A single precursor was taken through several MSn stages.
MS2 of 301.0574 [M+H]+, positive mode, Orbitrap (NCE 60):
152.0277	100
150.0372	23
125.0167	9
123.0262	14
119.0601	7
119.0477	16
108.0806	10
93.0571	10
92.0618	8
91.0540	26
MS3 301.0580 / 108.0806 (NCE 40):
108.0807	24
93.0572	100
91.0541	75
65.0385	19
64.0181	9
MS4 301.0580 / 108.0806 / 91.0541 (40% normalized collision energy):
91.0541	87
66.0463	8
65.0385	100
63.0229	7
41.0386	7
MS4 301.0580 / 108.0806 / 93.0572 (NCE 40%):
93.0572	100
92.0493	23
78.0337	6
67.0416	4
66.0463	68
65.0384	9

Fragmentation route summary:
C14H13N4S2+, minus C7H3N3S2 gives C7H10N+, minus H3N gives C7H7+
C14H13N4S2+, minus C7H3N3S2 gives C7H10N+, minus CH3 gives C6H7N+
{"formula": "C14H12N4S2", "smiles": "Cc1ccc(NC(=S)Nc2ccc3nsnc3c2)cc1"}
